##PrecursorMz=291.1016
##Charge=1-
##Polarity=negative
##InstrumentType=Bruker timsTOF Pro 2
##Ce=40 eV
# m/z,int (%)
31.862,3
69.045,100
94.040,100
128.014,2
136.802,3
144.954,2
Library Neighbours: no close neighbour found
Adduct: [M-H]-
Formula: C14H17ClN4O
Precursor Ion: C14H16ClN4O-
Groups: amide; benzene ring; aryl chloride
Smiles: CCn1ncnc1C(C)NC(=O)c1cc(C)cc(Cl)c1
Name: 3-chloro-N-[1-(1-ethyl-1H-1,2,4-triazol-5-yl)ethyl]-5-methylbenzamide
